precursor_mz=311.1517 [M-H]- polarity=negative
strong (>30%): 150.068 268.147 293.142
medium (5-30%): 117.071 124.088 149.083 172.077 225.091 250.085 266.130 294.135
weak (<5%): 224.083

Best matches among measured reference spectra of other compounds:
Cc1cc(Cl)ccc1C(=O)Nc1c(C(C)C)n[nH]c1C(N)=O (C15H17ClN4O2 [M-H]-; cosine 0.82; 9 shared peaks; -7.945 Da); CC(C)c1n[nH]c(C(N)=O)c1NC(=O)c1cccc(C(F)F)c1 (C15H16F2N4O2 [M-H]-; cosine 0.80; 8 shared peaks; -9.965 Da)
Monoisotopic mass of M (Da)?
312.1586
Which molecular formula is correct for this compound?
C17H20N4O2
Any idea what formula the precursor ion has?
C17H19N4O2-
Annotate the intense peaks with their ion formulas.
293.142 C17H17N4O-; 268.147 C16H18N3O-; 150.068 C7H8N3O-
Molecular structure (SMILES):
CC(C)c1n[nH]c(C(N)=O)c1NC(=O)c1cccc2c1CCC2
Which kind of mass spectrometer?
Bruker timsTOF Pro 2
CE:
40 eV
CCS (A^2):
179.2
